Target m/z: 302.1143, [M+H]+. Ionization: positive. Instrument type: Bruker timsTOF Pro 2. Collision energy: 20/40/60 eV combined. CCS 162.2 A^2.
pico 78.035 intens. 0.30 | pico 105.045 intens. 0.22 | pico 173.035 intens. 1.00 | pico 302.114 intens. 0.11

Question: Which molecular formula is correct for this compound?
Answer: C15H15N3O4
Question: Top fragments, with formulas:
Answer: 173.035 C9H5N2O2+, 78.035 C5H4N+
Question: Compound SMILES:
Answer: O=C(O)C1CCCN(C(=O)c2cnc3ccccn3c2=O)C1
